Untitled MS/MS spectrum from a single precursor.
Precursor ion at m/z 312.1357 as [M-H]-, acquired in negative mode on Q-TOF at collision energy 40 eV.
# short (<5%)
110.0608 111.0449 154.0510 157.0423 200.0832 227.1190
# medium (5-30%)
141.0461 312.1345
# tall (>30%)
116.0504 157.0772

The [M-H]- assignment implies a neutral mass of 312.1357 + 1.0073 = 313.1430 Da.
Accurate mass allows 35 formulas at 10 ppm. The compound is C17H19N3O3 (+1.1 ppm, 10 rings plus double bonds).
Product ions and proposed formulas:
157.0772 C10H9N2-, loss of C7H9NO3
141.0461 C9H5N2-, loss of C8H13NO3
111.0449 C6H7O2-, loss of C11H11N3O
Parts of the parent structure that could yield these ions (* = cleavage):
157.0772 *c1cn(-c2ccccc2)nc1C
141.0461 *c1cn(-c2ccccc2)nc1*
111.0449 *C1CCC(C(=O)O)C1
Output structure Cc1nn(-c2ccccc2)cc1C(=O)NC1CCC(C(=O)O)C1, formula C17H19N3O3.
